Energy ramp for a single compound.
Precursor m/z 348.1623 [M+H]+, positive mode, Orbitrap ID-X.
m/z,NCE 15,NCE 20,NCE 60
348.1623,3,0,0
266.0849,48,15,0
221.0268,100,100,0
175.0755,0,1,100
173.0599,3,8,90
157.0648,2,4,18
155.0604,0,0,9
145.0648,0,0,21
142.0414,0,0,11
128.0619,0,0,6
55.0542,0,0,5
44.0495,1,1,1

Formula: C19H25NO3S
Smiles: CCN(C1CCCCC1)S(=O)(=O)c1ccc(OC)c2ccccc12
Name: N-cyclohexyl-N-ethyl-4-methoxynaphthalene-1-sulfonamide
